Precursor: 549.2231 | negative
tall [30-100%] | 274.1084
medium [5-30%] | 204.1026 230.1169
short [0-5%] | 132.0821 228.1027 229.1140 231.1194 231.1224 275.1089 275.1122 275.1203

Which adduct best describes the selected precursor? [2M-H]-
Determine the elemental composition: C15H17NO4
Which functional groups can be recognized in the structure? carboxylic acid; amide; benzene ring
Which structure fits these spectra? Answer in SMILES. O=C(Nc1ccc(C2CC2C(=O)O)cc1)C1CCOC1
Instrument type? Bruker timsTOF Pro 2
Collision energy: 20/40/60 eV combined
Collision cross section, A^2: 241.1
